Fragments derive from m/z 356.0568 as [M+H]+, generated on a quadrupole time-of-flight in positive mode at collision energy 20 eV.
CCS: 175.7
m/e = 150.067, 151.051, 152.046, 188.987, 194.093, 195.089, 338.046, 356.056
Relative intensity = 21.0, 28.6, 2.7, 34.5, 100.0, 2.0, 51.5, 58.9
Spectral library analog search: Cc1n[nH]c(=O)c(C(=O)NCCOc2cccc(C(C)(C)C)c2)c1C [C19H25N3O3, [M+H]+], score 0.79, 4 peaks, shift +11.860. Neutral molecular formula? C15H15Cl2N3O3. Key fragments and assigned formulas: 338.046 C15H14Cl2N3O2+; 194.093 C9H12N3O2+; 188.987 C8H7Cl2O+; 151.051 C7H7N2O2+. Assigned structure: Cc1n[nH]c(=O)c(C(=O)NCCOc2cccc(Cl)c2Cl)c1C. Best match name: N-[2-(2,3-dichlorophenoxy)ethyl]-5,6-dimethyl-3-oxo-2,3-dihydropyridazine-4-carboxamide.
